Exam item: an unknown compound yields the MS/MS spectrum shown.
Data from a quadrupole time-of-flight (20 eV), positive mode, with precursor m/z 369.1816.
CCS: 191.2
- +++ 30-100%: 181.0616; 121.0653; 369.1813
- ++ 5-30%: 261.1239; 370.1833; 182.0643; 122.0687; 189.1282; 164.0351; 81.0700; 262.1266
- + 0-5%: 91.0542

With [M+H]+ as the ion type, we get M = 369.1816 - 1.0073 = 368.1743.
Against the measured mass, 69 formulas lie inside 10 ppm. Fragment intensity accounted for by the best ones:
C14H24N8O2S +0.1 ppm, 91%
C18H25FN2O5 -1.2 ppm, 90%
C21H24N2O4 +1.9 ppm, 88%
C19H26F2N2OS +2.5 ppm, 91%
Tied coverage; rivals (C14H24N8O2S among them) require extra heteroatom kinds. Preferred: C21H24N2O4, +1.9 ppm, RDBE 11.
Taking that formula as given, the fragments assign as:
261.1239 C14H17N2O3+, loss of C7H8O
189.1282 C13H17O+, loss of C8H8N2O3
181.0616 C8H9N2O3+, loss of C13H16O
164.0351 C8H6NO3+, loss of C13H19NO
121.0653 C8H9O+, loss of C13H16N2O3
91.0542 C7H7+, loss of C14H18N2O4
81.0700 C6H9+, loss of C15H16N2O4
Assign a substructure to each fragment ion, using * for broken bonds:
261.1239 *C1(CNC(=O)c2ccc(C(=O)OC)cn2)CCCC1
189.1282 *CC1(c2ccccc2OC)CCCC1
181.0616 *NC(=O)c1ccc(C(=O)OC)cn1
164.0351 *C(=O)c1ccc(C(=O)OC)cn1
The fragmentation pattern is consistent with COC(=O)c1ccc(C(=O)NCC2(c3ccccc3OC)CCCC2)nc1, formula C21H24N2O4.
